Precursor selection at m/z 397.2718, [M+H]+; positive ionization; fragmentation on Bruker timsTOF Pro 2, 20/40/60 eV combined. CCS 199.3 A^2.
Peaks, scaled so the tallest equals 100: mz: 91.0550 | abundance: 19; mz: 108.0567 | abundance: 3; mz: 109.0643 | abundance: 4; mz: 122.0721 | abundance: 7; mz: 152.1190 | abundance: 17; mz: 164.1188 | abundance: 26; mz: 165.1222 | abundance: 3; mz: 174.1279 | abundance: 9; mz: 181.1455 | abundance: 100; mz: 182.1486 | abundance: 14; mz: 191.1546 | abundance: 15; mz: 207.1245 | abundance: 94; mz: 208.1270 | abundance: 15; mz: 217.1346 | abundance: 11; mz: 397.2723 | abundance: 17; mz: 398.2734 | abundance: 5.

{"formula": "C22H32N6O", "smiles": "O=C(NCCc1nnc2n1CCCCC2)NC1CCN(Cc2ccccc2)CC1"}
